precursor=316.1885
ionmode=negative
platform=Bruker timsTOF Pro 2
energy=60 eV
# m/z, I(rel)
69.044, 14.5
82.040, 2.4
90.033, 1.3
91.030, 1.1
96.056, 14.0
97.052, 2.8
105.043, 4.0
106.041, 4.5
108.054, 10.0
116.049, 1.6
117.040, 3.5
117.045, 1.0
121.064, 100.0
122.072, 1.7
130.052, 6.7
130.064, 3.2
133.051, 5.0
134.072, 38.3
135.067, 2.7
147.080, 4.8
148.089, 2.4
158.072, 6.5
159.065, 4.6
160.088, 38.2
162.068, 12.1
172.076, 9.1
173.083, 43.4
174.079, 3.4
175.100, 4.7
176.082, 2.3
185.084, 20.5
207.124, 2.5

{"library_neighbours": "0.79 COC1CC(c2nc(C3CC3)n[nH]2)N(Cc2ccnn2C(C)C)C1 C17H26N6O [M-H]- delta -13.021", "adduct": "[M-H]-", "formula": "C15H23N7O", "smiles": "CCn1ncnc1CN1CC(OC)CC1c1nc(C2CC2)n[nH]1"}
